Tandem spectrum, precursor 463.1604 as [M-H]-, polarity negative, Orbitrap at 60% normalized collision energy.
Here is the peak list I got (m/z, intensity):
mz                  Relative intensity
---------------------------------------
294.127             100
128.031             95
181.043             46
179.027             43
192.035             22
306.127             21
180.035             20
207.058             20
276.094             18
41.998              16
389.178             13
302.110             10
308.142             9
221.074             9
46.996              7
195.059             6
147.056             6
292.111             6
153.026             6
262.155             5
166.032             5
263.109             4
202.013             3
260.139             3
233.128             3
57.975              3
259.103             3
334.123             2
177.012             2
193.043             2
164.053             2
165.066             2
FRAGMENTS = 262.155 C14H20N3O2-; 147.056 C8H7N2O-; 128.031 C6H4F2N-; 46.996 CH3S-; 41.998 CNO-
FORMULA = C22H26F2N4O3S
GROUPS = amide, tertiary amine, thioether, benzene ring, morpholine, pyrimidine, aryl fluoride
SMILES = O=C(CSc1nc(=O)n(CCN2CCOCC2)c2c1CCCC2)Nc1ccc(F)c(F)c1
